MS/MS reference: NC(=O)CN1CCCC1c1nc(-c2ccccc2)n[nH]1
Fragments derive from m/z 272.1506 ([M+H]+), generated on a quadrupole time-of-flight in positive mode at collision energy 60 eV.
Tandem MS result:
tall, 30-100%: 82.066 / 104.051 / 198.103
medium, 5-30%: 70.067 / 77.040 / 78.036 / 99.093 / 119.061 / 127.087 / 146.072 / 159.080 / 196.088
